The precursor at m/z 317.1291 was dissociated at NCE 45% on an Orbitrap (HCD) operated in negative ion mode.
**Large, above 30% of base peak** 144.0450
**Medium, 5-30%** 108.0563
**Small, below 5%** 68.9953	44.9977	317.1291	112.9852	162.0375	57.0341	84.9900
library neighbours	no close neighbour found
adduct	[M-H]-
candidate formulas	C20H18N2O2 (-1.4 ppm), C11H20FN6O2P (-1.8 ppm), C13H23F4O2P (-2.5 ppm), C14H24Cl2N4 (-4.5 ppm), C13H23FN4S2 (+4.9 ppm); 21 CHNOPSFCl formulas within 5 ppm
formula	C20H18N2O2
precursor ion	C20H17N2O2-
smiles	O=C(NC1c2ccccc2CC1C)c1c[nH]c(=O)c2ccccc12
